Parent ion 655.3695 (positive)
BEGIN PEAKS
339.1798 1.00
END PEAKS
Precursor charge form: [2M+Na]+
Determine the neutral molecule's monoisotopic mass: 316.1899
Which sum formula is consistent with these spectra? C17H24N4O2
MS2 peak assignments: 339.1798 C17H24N4NaO2+
Note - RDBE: 8
Identify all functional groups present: amide
Which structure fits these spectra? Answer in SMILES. CCc1c(C(=O)NC2CCC(Cc3nnc(C)o3)C2)ccn1C
MS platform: Bruker timsTOF Pro 2
Which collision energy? 40 eV
CCS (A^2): 245.2
